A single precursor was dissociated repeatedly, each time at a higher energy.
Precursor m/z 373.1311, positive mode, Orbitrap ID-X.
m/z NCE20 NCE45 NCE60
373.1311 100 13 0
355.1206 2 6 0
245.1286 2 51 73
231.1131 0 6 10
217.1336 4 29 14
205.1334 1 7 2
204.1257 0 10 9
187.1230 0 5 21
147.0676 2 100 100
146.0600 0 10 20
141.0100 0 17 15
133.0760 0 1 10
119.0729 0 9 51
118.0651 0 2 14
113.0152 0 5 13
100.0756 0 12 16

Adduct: [M+H]+. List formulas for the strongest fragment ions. 245.1286 C14H17N2O2+; 231.1131 C13H15N2O2+; 217.1336 C13H17N2O+; 187.1230 C12H15N2+; 146.0600 C9H8NO+; 141.0100 C7H6ClO+; 119.0729 C8H9N+; 118.0651 C8H8N+. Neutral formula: C20H21ClN2O3. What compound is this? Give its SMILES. Cc1ccc(NC(=O)COc2ccc(Cl)cc2)cc1N1CCCCC1=O.
